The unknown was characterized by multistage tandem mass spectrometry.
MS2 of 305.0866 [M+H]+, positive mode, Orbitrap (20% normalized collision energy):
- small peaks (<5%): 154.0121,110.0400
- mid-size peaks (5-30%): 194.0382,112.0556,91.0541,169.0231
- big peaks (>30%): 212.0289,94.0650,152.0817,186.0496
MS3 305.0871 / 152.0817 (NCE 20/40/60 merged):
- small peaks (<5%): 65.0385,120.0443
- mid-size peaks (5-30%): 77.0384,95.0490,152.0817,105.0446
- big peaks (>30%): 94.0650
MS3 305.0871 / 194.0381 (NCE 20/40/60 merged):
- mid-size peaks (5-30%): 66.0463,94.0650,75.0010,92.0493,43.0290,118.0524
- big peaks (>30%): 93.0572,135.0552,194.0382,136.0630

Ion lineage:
C14H14FN4OS+, minus C7H4FNS gives C7H10N3O+
C14H14FN4OS+, minus C6H6FN gives C8H8N3OS+
formula: C14H13FN4OS
smiles: O=C(NNC(=S)Nc1ccc(F)cc1)Nc1ccccc1
